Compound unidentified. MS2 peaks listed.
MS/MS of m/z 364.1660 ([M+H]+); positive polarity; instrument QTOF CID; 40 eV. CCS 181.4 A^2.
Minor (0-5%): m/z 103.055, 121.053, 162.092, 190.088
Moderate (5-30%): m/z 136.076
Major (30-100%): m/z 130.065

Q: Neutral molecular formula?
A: C21H21N3O3
Q: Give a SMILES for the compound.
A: COc1ccccc1N1CC(C(=O)NCc2cc3ccccc3[nH]2)CC1=O
